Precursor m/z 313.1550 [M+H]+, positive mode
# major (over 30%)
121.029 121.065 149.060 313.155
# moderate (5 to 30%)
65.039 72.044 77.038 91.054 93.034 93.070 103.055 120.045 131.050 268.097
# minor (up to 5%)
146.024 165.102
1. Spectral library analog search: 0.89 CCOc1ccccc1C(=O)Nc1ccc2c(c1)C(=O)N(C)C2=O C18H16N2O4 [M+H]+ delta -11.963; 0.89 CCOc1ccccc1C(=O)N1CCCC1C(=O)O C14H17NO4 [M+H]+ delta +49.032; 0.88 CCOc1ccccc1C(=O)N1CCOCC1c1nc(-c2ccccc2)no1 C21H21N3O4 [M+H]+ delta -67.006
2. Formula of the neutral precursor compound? C18H20N2O3
3. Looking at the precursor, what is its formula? C18H21N2O3+
4. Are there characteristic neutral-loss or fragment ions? 77.038 = phenyl
5. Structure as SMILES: CCOc1ccccc1C(=O)Nc1ccc(C(=O)N(C)C)cc1
6. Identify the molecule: N-[4-(dimethylcarbamoyl)phenyl]-2-ethoxybenzamide
7. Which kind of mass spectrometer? Bruker timsTOF Pro 2
8. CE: stepped 20/40/60 eV
9. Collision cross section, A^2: 180.0
